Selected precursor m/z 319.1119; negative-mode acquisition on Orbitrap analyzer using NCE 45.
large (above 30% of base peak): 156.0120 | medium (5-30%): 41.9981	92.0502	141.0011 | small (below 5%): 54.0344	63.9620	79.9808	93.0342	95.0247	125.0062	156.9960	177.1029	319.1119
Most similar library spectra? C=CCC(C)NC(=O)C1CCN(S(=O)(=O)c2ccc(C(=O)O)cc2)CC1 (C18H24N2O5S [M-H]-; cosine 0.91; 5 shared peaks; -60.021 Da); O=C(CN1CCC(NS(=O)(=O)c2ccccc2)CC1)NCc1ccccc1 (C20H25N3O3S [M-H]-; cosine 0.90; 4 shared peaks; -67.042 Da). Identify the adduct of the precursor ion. [M-H]-. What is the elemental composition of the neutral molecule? C16H20N2O3S. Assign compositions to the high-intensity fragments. 156.0120 C6H6NO2S-; 141.0011 C6H5O2S-; 92.0502 C6H6N-. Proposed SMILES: Cc1c(C2CCCCC2)noc1NS(=O)(=O)c1ccccc1.
